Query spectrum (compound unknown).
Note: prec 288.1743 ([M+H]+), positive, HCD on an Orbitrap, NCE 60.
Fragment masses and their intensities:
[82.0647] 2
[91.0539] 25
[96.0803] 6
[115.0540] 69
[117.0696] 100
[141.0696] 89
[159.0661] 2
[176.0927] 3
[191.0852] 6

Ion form [M+H]+; neutral M computed as 288.1743 - 1.0073 = 287.1670.
How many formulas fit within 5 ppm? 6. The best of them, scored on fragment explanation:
C11H19F2N7 +0.1 ppm, 46%
C13H25N3O2S +1.0 ppm, 11%
C21H21N -1.3 ppm, 98%
C8H20F3N7O -3.9 ppm, 62%
Fragments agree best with C21H21N, which has 12 rings plus double bonds and a -1.3 ppm error.
Diagnostic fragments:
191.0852 C15H11+, loss of C6H11N
141.0696 C11H9+, loss of C10H13N
117.0696 C9H9+, loss of C12H13N
115.0540 C9H7+, loss of C12H15N
91.0539 C7H7+, loss of C14H15N; benzyl/tropylium
Pieces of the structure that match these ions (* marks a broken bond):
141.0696 *Cc1cccc2ccccc12
117.0696 *CC=Cc1ccccc1
115.0540 *CC=Cc1ccccc1
Assigned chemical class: Naphthalenes
Annotated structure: Naftifine (C21H21N), CN(CC=Cc1ccccc1)Cc1cccc2ccccc12
